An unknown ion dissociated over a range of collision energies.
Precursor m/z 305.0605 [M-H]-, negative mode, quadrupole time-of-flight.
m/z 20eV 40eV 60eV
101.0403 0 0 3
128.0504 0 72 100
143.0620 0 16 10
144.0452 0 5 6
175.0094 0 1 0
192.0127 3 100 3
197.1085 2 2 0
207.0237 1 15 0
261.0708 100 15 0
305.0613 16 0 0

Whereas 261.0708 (C13H13N2O2S-) is the most intense fragment under gentle conditions, 128.0504 (C9H6N-) prevails under harsh ones.
Question: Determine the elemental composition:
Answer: C14H14N2O4S
Question: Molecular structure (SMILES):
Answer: O=C(O)C1CCN(S(=O)(=O)c2cccc3cnccc23)C1
